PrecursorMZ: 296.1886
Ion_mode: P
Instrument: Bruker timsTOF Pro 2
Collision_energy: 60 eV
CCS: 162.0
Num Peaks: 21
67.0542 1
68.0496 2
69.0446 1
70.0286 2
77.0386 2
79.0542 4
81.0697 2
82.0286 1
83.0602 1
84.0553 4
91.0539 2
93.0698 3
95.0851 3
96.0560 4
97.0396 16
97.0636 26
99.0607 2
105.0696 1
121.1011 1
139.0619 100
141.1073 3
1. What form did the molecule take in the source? [M+H]+
2. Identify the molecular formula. C14H22FN5O
3. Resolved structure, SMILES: Cn1nncc1CNC(=O)N1C2CCC1CC(CCF)C2
